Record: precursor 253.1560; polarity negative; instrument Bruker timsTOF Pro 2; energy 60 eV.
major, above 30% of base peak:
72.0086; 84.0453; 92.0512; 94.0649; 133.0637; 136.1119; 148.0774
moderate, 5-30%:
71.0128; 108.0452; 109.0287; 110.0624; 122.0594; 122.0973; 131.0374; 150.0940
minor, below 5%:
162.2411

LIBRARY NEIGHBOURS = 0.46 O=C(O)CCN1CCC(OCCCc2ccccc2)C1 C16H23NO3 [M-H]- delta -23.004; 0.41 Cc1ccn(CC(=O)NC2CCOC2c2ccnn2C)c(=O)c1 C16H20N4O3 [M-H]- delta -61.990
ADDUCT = [M-H]-
CANDIDATE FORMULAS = C13H22N2O3 (+0.9 ppm), C7H23N6O2P (+5.0 ppm), C11H19FN6 (-8.8 ppm), C13H22F4 (-9.8 ppm); 8 CHNOPSFCl formulas within 10 ppm
FORMULA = C13H22N2O3
NAME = (2S)-2-amino-4-{3-methyl-2-azaspiro[4.4]nonan-2-yl}-4-oxobutanoic acid
SMILES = C1C(C)N(C(=O)CC(N)C(=O)O)CC12CCCC2
